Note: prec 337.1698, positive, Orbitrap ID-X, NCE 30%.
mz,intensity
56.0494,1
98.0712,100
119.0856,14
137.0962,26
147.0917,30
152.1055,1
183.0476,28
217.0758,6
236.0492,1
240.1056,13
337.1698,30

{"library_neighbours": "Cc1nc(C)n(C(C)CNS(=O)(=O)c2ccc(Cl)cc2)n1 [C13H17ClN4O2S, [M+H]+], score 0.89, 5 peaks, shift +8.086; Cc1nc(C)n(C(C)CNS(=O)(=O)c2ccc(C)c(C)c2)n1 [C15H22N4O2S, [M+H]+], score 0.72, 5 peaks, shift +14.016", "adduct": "[M+H]+", "neutral_mass": "336.1620", "formula": "C16H24N4O2S", "fragments": "183.0476 C9H11O2S+; 119.0856 C9H11+; 98.0712 C4H8N3+", "rdbe": "7", "smiles": "Cc1cc(C)c(S(=O)(=O)NCC(C)n2nc(C)nc2C)c(C)c1"}
